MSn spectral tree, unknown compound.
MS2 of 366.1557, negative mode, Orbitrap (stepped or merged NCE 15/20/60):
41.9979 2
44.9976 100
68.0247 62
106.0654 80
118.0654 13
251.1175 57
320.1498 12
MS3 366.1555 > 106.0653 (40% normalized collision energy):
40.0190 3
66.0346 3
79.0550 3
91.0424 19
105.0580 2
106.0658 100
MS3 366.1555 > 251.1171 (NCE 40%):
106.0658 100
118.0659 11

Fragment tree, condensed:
C19H20N5O3- -(C12H12N4O3)-> C7H8N-
- Precursor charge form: [M+HCOO]-
- Give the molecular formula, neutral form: C18H19N5O
- Structure, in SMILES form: Cc1cccc(NC(=O)NC(Cn2nccn2)c2ccccc2)c1
